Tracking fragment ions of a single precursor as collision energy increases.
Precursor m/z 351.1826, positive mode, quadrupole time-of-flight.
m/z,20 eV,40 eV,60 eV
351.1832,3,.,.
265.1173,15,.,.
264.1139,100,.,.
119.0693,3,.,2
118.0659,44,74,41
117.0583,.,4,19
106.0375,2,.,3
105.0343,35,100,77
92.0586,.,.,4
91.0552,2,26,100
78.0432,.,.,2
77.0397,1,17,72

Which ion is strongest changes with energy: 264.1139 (C16H14N3O+) at the low end, 91.0552 (C7H7+) at the high end.
Question: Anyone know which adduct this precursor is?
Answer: [M+H]+
Question: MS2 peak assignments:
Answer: 264.1139 C16H14N3O+; 118.0659 C8H8N+; 117.0583 C8H7N+; 91.0552 C7H7+; 77.0397 C6H5+
Question: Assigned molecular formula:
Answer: C20H22N4O2
Question: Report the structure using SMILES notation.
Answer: c1ccc(-c2nc(CNc3ccccc3CN3CCOCC3)no2)cc1
